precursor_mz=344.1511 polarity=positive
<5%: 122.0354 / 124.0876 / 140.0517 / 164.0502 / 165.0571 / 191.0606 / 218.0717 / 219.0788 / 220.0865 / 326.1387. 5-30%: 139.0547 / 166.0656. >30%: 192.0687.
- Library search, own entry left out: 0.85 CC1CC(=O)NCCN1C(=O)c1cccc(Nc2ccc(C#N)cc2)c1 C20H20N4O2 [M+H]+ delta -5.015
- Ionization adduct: [M+H]+
- Formula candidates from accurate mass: C9H22FN7O4S (+0.1 ppm), C20H17N5O (+1.5 ppm), C12H27ClN3O4P (+3.1 ppm), C14H27F2NO2S2 (-3.8 ppm); 51 CHNOPSFCl formulas within 10 ppm
- Give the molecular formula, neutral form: C20H17N5O
- Interpreted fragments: 192.0687 C13H8N2+; 191.0606 C13H7N2+; 166.0656 C12H8N+; 165.0571 C12H7N+
- Which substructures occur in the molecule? amide; aniline nitrogen; nitrile; benzene ring; pyrazole
- Identify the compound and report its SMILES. N#Cc1ccc(Nc2cccc(C(=O)Nc3cc4n(n3)CCC4)c2)cc1
- Instrument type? Bruker timsTOF Pro 2
- Which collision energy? 60 eV
- CCS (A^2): 195.5
